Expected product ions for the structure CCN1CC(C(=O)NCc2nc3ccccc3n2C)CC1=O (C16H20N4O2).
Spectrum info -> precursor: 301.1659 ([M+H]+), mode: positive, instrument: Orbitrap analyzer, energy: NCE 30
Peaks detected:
        m/z  intensidad
    58.0651          36
   145.0759        1000
   162.1026          70
   215.0928          43
   216.1134          30
   244.1083         887
   256.1082          79
   301.1662         159
